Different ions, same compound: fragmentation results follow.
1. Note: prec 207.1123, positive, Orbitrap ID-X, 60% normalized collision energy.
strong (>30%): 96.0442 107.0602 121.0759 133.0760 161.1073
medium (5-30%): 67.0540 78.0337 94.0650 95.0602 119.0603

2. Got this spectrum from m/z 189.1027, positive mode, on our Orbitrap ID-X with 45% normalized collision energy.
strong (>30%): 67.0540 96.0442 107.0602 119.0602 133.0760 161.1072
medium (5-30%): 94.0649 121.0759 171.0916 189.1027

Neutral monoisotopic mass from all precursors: 206.1050 from 207.1123 as [M+H]+; 206.1060 from 189.1027 as [M+H-H2O]+.
- Which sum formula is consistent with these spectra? C11H14N2O2
- Which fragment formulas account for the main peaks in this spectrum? from the [M+H]+ precursor, 161.1073 C10H13N2+, 133.0760 C8H9N2+, 121.0759 C7H9N2+, 107.0602 C6H7N2+, 96.0442 C5H6NO+
- Molecular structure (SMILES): O=C(O)C1CCCN(c2ccccn2)C1
